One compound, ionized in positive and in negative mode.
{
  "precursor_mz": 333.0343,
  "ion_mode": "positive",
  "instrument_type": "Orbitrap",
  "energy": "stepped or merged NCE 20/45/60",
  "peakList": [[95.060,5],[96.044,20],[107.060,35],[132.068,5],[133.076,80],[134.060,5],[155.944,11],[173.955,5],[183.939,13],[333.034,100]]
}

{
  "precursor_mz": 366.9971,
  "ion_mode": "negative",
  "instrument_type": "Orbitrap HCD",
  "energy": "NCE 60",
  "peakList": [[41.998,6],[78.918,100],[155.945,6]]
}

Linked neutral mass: 332.0270 from 333.0343 as [M+H]+, 332.0277 from 366.9971 as [M+Cl]-
What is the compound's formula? C14H13BrN4O. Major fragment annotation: from the [M+H]+ precursor, 183.939 C6H3BrNO+; 155.944 C5H3BrN+; 133.076 C8H9N2+; 132.068 C8H8N2+; 107.060 C6H7N2+. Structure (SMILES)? c1cccnc1N1CC(NC(=O)c2cncc(Br)c2)C1.
